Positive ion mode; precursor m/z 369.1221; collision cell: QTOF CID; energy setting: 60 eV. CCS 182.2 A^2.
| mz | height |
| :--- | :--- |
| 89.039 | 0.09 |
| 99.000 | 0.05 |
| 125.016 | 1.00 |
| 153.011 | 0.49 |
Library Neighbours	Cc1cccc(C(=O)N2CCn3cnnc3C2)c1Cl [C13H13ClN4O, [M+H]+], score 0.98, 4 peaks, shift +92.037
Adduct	[M+H]+
Formula	C17H21ClN2O5
Fragments	153.011 C8H6ClO+; 125.016 C7H6Cl+; 89.039 C7H5+
Smiles	CC(=O)N(CC(=O)O)CC1CN(C(=O)c2cccc(Cl)c2C)CCO1
